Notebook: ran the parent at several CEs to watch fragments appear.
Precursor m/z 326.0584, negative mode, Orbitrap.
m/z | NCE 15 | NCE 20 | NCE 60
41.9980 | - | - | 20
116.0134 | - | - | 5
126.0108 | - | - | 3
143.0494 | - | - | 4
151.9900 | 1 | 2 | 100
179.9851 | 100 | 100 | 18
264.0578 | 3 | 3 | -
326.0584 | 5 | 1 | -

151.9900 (C7H3ClNO-) becomes the base peak at high energy, while 179.9851 (C8H3ClNO2-) holds that role at low energy.
The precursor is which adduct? [M-H]-
Q: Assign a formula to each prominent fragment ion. 179.9851 C8H3ClNO2-; 151.9900 C7H3ClNO-; 41.9980 CNO-
Formula: C18H14ClNO3
Assigned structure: O=C1c2ccccc2CCC1C1(O)C(=O)Nc2ccc(Cl)cc21
